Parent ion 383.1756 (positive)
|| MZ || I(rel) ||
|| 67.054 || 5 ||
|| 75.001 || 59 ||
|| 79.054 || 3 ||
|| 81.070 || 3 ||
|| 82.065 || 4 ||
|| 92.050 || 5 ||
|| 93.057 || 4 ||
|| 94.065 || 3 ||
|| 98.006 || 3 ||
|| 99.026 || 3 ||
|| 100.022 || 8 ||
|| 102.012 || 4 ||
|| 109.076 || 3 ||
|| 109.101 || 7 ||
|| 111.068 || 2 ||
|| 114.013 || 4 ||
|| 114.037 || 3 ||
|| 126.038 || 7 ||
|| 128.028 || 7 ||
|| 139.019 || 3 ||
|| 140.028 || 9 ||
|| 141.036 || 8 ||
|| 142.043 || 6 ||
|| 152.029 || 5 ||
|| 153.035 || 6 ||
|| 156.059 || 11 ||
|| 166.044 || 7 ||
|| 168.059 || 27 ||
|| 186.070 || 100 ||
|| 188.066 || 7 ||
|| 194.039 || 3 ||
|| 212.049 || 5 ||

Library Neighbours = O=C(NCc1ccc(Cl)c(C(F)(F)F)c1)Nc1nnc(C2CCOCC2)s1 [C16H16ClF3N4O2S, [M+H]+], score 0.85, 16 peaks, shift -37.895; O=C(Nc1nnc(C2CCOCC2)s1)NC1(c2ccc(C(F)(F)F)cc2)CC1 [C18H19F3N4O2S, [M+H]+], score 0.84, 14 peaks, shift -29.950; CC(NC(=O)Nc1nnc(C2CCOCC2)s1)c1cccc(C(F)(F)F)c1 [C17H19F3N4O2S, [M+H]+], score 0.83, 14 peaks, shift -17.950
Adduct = [M+H]+
Formula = C17H26N4O4S
Smiles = CC(NC(=O)Nc1nnc(C2CCOCC2)s1)C1CC(C(=O)O)C1(C)C
Instrument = Bruker timsTOF Pro 2
Collision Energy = 60 eV
Ccs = 196.8
